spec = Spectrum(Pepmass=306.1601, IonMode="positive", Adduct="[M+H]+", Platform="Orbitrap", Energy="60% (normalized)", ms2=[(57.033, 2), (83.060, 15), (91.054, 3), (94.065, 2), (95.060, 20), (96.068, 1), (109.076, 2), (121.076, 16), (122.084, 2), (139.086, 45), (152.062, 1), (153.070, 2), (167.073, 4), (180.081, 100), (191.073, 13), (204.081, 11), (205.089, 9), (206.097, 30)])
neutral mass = 305.1528
precursor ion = C19H20N3O+
fragments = 206.097 C15H12N+, 180.081 C13H10N+, 139.086 C7H11N2O+, 121.076 C7H9N2+, 95.060 C5H7N2+
formula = C19H19N3O
rdbe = 12
groups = alcohol; benzene ring; indole; pyrazole
smiles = c1ccc2c(c1)c1ccccc1n2CC(O)Cn1ccc(C)n1
